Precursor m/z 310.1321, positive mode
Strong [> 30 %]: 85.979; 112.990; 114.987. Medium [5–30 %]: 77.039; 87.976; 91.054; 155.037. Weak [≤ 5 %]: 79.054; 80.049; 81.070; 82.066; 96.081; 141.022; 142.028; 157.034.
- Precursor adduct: [M+H]+
- Enter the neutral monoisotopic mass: 309.1244
- What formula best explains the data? C15H20ClN3O2
- Precursor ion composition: C15H21ClN3O2+
- Which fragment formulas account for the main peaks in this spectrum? 155.037 C7H8ClN2+; 112.990 C4H2ClN2+; 77.039 C6H5+
- Suggested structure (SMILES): C1CC2(CCOC2)CN1C(=O)c1nc(C(C)C)ncc1Cl
- Which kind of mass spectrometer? Bruker timsTOF Pro 2
- CE: 60 eV
- CCS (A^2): 171.5
